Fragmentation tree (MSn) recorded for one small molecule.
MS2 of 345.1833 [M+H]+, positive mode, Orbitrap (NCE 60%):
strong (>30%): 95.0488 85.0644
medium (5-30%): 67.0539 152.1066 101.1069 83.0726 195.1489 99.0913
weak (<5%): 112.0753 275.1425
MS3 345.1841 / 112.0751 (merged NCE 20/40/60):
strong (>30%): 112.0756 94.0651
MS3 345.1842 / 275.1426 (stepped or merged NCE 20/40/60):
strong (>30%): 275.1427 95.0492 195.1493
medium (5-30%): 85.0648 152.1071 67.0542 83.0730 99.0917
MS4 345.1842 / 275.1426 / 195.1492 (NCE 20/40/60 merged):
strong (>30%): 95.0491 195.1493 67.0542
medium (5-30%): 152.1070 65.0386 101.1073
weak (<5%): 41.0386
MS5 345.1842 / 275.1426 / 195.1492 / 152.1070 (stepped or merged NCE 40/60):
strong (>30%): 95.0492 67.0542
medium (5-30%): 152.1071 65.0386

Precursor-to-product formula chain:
C16H29N2O4S+, minus C10H19NO3S gives C6H10NO+
C16H29N2O4S+, minus C4H6O gives C12H23N2O3S+, minus CH4O2S gives C11H19N2O+, minus C2H5N gives C9H14NO+
Q: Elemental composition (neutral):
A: C16H28N2O4S
Q: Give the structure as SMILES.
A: CC(C)C(=O)N1CCCN(C(=O)C2(S(C)(=O)=O)CCCC2)CC1
